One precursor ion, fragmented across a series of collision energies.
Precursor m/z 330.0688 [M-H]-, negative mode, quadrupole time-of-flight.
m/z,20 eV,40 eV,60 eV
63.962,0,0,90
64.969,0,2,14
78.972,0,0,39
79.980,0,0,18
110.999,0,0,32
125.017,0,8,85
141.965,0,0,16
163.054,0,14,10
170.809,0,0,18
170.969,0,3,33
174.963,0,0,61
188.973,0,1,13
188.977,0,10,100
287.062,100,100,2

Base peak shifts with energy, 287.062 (C12H16ClN2O2S-) first, then 188.977 (C7H6ClO2S-) at the top of the ramp.
FRAGMENTS: 287.062 C12H16ClN2O2S-; 188.977 C7H6ClO2S-; 174.963 C6H4ClO2S-; 170.969 C7H4ClOS-; 163.054 C5H11N2O2S-; 141.965 C6H3ClS-; 125.017 C7H6Cl-; 110.999 C6H4Cl-
FORMULA: C13H18ClN3O3S
SMILES: Cc1cc(Cl)ccc1S(=O)(=O)NCC1CCN(C(N)=O)C1
